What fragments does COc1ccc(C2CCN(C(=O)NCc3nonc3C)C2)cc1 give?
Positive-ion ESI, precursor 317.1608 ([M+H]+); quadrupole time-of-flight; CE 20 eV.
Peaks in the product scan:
317.1616, 11 (C16H21N4O3+) / 204.1027, 100 (C12H14NO2+) / 178.1234, 7 (C11H16NO+) / 161.0964, 58 (C11H13O+) / 135.0442, 26 / 121.0653, 4 (C8H9O+)
CCS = 178.8
